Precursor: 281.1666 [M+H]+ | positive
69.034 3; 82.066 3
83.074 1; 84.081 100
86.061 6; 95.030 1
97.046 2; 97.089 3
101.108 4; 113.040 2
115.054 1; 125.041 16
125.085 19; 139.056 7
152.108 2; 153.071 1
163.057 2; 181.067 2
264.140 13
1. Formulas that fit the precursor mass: C15H21FN2O2 (+2.2 ppm), C8H18F2N8O (+7.7 ppm), C12H25FN2O2S (-9.8 ppm); 13 CHNOPSFCl formulas within 10 ppm
2. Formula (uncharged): C15H21FN2O2
3. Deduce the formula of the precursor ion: C15H22FN2O2+
4. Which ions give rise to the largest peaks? 264.140 C15H19FNO2+; 139.056 C8H8FO+; 125.085 C7H11NO+; 125.041 C7H6FO+; 101.108 C5H13N2+; 86.061 C4H8NO+; 84.081 C5H10N+
5. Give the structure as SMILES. c1cccc(F)c1OCCCC(=O)N1CCCC1CN
6. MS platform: Bruker timsTOF Pro 2
7. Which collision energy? 40 eV
8. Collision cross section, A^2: 160.9
